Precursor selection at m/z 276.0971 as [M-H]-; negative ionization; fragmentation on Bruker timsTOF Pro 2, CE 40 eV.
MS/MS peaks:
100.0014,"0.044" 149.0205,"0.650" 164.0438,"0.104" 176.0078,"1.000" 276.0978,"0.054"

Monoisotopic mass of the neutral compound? 277.1038
Proposed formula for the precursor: C11H13F3N3O2-
What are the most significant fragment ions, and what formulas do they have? 176.0078 C5HF3N3O-; 164.0438 C5H5F3N3-
Identify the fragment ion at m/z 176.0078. C5HF3N3O-
If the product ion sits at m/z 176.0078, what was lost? C6H12O
Give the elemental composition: C11H14F3N3O2
Q: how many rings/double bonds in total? 5
Which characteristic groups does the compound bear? amide, pyrazole, trifluoromethyl
Please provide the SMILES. Cn1nc(NC(=O)C2CCOCC2)cc1C(F)(F)F
